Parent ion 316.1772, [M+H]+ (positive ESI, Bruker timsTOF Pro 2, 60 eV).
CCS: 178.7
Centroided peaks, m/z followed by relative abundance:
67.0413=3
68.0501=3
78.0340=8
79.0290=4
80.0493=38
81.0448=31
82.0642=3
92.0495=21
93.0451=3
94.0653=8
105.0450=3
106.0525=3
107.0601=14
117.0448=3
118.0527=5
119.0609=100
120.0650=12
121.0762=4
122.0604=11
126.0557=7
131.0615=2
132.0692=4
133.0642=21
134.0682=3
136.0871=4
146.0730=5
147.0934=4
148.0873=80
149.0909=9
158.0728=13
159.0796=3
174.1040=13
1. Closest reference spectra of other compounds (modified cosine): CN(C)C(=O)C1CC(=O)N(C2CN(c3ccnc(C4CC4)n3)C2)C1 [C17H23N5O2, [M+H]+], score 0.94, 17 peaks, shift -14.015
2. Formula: C16H21N5O2
3. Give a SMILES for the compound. CNC(=O)C1CC(=O)N(C2CN(c3ccnc(C4CC4)n3)C2)C1
